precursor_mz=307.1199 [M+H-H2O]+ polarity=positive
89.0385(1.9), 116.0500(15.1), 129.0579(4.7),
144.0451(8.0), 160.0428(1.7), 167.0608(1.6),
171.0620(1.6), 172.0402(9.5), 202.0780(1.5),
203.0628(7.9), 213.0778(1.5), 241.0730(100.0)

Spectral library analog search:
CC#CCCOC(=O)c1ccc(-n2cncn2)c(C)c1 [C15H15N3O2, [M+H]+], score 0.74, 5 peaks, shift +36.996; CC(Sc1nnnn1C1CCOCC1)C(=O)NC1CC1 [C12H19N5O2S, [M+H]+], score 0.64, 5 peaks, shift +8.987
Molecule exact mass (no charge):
324.1222
Suggest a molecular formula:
C17H16N4O3
Main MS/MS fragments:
241.0730 C12H9N4O2+; 172.0402 C10H6NO2+; 144.0451 C9H6NO+; 116.0500 C8H6N+
Tentative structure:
O=C(O)C1C2C=CC(C2)C1C(=O)Nc1cccc(-n2ccnn2)c1
Instrument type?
Bruker timsTOF Pro 2
Energy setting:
40 eV
CCS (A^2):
177.2
